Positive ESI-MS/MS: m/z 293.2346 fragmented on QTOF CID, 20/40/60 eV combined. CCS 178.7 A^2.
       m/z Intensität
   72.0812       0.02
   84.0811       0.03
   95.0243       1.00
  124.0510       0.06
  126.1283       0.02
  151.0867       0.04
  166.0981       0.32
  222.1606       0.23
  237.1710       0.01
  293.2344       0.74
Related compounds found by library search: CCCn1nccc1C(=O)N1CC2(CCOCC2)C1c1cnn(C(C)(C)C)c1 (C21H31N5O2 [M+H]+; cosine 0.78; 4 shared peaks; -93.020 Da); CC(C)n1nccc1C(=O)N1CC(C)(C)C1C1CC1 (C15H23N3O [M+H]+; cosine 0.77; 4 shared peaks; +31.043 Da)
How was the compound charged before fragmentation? [M+H]+
Possible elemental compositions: C15H33ClN2O (-2.8 ppm), C16H28N4O (+3.5 ppm), C13H32N4OS (-8.1 ppm), C9H25FN10 (+8.7 ppm); 7 CHNOPSFCl formulas within 10 ppm
Formula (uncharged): C16H28N4O
Annotate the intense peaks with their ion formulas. 222.1606 C12H20N3O+; 166.0981 C8H12N3O+; 151.0867 C8H11N2O+; 124.0510 C5H6N3O+; 95.0243 C4H3N2O+
Propose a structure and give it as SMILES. CC(CNC(=O)c1cnn(C(C)(C)C)c1)CN1CCCC1
